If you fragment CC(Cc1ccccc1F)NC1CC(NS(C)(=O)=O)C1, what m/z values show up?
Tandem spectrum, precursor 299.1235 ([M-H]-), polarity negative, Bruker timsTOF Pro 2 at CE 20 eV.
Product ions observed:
299.1236 999 C14H20FN2O2S-
93.9965 492 CH4NO2S-
120.0126 380 C3H6NO2S-
189.0705 169 C7H13N2O2S-
146.0283 167 C5H8NO2S-
109.0461 155 C7H6F-
163.0538 83 C5H11N2O2S-
78.9858 52 CH3O2S-
78.9730 29 HNO2S-
132.0829 20
CCS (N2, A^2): 168.7
